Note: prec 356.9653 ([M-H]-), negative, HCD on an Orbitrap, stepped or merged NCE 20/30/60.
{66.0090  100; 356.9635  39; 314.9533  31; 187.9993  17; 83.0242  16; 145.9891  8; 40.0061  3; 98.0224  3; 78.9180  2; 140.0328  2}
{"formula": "C11H11BrN4O3S", "neutral_losses": "C2H2O (ketene) to 314.9533", "smiles": "CC(=O)Nc1n[nH]c(S(=O)(=O)Cc2ccc(Br)cc2)n1"}
